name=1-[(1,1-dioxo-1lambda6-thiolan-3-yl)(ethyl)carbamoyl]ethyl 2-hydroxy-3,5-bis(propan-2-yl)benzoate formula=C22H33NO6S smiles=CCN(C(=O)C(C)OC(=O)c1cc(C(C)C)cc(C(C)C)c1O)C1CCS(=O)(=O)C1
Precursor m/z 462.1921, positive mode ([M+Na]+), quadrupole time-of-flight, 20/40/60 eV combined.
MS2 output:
   ProductMz           RA        label
     205.116            6
     205.124           25
     207.121            3
     207.127            5
     207.136            6
     258.078          100 C9H17NNaO4S+
     260.073            8
     462.192           51 C22H33NNaO6S+
Collision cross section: 275.0
